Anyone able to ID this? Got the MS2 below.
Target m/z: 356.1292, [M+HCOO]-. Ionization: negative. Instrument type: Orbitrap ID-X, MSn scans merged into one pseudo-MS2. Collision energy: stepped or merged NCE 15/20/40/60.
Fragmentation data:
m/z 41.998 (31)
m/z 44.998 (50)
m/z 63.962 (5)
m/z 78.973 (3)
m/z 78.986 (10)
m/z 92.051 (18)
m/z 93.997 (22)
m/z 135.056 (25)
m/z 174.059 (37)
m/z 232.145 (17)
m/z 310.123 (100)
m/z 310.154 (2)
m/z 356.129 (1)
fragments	310.123 C14H20N3O3S-; 174.059 C7H12NO2S-; 41.998 CNO-
formula	C14H21N3O3S
rdbe	6
groups	amide, sulfonamide, pyridine, piperidine
smiles	Cc1ncccc1C(=O)NCC1CCN(S(C)(=O)=O)CC1
